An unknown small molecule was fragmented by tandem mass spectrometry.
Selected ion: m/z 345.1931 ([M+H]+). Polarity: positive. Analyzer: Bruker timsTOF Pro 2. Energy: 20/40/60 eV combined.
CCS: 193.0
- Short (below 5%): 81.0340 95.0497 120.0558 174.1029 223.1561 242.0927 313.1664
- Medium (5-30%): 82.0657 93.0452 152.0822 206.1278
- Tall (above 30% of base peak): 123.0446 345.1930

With [M+H]+ as the ion type, we get M = 345.1931 - 1.0073 = 344.1858.
Exam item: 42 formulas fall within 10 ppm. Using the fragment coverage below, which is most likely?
C11H24N10OS +0.9 ppm, 100%
C16H29N2O4P -1.9 ppm, 100%
C18H24N4O3 +2.9 ppm, 100%
Tie-break: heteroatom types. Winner C18H24N4O3 (+2.9 ppm, RDBE 9); runner-up C11H24N10OS needs more element kinds.
Fragment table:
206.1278 C11H16N3O+, loss of C7H9NO2
152.0822 C7H10N3O+, loss of C11H15NO2
123.0446 C7H7O2+, loss of C11H18N4O
93.0452 C5H5N2+, loss of C13H20N2O3
82.0657 C5H8N+, loss of C13H17N3O3
81.0340 C5H5O+, loss of C13H20N4O2
Fragment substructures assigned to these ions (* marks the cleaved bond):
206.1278 *C1CCN(c2ccnc(COC)n2)CC1
123.0446 *C(=O)c1cc(C)oc1C
93.0452 *Cc1nccc(*)n1
82.0657 *C1CCN(*)CC1
All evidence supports C18H24N4O3 with the connectivity COCc1nccc(N2CCC(NC(=O)c3cc(C)oc3C)CC2)n1.
